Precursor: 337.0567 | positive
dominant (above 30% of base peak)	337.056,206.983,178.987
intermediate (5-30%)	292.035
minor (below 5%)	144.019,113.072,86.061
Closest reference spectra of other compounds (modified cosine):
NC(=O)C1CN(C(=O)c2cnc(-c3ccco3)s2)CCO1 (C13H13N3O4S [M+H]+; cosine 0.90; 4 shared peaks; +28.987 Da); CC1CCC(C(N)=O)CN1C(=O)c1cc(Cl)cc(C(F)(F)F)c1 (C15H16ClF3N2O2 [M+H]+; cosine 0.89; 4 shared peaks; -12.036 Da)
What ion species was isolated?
[M+H]+
Neutral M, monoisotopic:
336.0489
Composition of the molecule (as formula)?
C13H12ClF3N2O3
NEUTRAL_LOSSES:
CH3NO (formamide (or NH3 + CO)) to 292.035
Identify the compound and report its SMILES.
NC(=O)C1(O)CCN(C(=O)c2ccc(Cl)c(C(F)(F)F)c2)C1
What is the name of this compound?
1-[4-chloro-3-(trifluoromethyl)benzoyl]-3-hydroxypyrrolidine-3-carboxamide
Which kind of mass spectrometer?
Bruker timsTOF Pro 2
Energy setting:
20/40/60 eV combined
CCS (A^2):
170.7
